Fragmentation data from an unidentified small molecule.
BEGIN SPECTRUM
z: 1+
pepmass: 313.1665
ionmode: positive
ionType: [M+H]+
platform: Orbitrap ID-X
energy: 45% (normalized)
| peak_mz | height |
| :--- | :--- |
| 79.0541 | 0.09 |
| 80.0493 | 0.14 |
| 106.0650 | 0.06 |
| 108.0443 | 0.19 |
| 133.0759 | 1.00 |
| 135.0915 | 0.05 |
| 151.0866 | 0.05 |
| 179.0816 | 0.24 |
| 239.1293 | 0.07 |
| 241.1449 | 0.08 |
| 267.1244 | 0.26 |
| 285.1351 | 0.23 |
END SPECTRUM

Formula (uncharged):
C17H20N4O2
Predicted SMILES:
CCOc1cc(CNC(=O)c2ncnc3c2CCCC3)ccn1
